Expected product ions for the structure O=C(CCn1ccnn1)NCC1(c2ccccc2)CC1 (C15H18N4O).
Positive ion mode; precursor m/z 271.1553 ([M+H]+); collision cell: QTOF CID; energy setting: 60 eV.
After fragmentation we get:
77.040 = 281 [C6H5+] | 91.055 = 999 [C7H7+] | 102.047 = 30 [C8H6+] | 103.055 = 764 [C8H7+] | 115.055 = 163 [C9H7+] | 116.063 = 239 [C9H8+] | 128.063 = 72 [C10H8+] | 129.070 = 87 [C10H9+] | 131.087 = 46 [C10H11+]
Collision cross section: 160.9
